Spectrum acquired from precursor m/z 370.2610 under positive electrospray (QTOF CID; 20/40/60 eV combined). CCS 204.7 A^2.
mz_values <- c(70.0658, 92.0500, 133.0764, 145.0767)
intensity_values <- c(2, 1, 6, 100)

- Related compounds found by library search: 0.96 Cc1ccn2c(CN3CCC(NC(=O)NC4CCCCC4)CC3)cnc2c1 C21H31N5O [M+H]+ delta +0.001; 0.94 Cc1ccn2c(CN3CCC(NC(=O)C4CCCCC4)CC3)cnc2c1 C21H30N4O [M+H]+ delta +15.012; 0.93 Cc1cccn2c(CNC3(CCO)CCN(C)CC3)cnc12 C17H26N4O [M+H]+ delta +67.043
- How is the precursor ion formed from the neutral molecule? [M+H]+
- Formulas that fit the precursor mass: C21H31N5O (+2.3 ppm), C18H37F2NO2S (+6.5 ppm), C14H36N5O4P (+8.8 ppm); 19 CHNOPSFCl formulas within 10 ppm
- What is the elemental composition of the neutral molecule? C21H31N5O
- Structure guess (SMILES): Cc1cccn2c(CN3CCC(NC(=O)NC4CCCCC4)CC3)cnc12
